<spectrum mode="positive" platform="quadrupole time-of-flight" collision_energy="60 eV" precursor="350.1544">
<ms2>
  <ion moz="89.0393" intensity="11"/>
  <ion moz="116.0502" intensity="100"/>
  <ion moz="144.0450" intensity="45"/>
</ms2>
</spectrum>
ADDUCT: [M+H]+
FORMULA: C17H23N3O3S
FRAGMENTS: 144.0450 C9H6NO+; 116.0502 C8H6N+
GROUPS: amide, sulfonamide, benzene ring, indole, piperidine
SMILES: CCN(C1CCN(C(=O)c2ccc3cc[nH]c3c2)CC1)S(C)(=O)=O
NAME: N-ethyl-N-[1-(1H-indole-6-carbonyl)piperidin-4-yl]methanesulfonamide
